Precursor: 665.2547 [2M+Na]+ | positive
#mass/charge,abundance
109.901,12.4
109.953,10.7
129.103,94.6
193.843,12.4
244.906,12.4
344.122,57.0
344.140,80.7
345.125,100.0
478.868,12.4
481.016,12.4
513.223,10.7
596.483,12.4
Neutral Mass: 321.1325
Formula: C15H19N3O5
Precursor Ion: C30H38N6NaO10+
Fragments: 344.122 C15H19N3NaO5+
Smiles: O=C(O)C1CC2CCCCC2N1C(=O)Cn1ccc(=O)[nH]c1=O
Instrument: Bruker timsTOF Pro 2
Collision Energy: 60 eV
Ccs: 242.3
